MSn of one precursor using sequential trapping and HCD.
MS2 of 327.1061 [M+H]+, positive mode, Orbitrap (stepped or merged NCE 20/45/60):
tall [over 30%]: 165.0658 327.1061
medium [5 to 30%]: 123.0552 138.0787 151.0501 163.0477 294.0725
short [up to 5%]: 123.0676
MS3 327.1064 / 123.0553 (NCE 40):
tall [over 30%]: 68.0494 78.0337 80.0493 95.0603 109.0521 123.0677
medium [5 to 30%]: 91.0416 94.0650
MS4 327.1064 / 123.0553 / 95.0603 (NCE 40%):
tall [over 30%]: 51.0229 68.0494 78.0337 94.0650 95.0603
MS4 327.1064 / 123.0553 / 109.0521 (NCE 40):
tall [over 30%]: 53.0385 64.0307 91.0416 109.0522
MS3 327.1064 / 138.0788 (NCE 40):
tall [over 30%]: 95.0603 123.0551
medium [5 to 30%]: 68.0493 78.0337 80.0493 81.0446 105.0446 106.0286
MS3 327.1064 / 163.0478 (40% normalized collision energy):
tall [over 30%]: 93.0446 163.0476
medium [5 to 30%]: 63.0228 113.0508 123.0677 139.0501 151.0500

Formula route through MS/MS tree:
C14H14F3N4O2+, minus C8H7F3N2O gives C6H7N2O+, minus CO gives C5H7N2+
C14H14F3N4O2+, minus C8H7F3N2O gives C6H7N2O+, minus N gives C6H7NO+
C14H14F3N4O2+, minus C7H4F3N2O gives C7H10N2O+
C14H14F3N4O2+, minus C8H8N2O2 gives C6H6F3N2+
FORMULA: C14H13F3N4O2
SMILES: COc1cc(CNC(=O)c2cc(C(F)(F)F)nc(C)n2)ccn1
